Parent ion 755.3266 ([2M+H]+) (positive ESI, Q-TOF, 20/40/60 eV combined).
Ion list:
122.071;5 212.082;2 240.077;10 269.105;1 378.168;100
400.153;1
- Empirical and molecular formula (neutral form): C19H19N7O2
- Write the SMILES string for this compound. Cc1nn(C)c2nc(-c3ccco3)cc(C(=O)NCc3nnc4n3CCC4)c12
